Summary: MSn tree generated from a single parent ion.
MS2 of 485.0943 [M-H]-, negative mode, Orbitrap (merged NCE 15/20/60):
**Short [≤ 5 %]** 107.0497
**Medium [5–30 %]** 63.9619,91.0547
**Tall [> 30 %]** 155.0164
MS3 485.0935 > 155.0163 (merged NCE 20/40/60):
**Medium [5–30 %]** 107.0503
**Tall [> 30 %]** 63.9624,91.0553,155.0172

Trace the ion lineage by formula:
C24H22ClN2O5S- -(C17H15ClN2O3)-> C7H7O2S-
Formula: C24H23ClN2O5S
Smiles: c1cc(Cl)ccc1CN(CC(=O)Nc1ccc2c(c1)OCCO2)S(=O)(=O)c1ccc(C)cc1
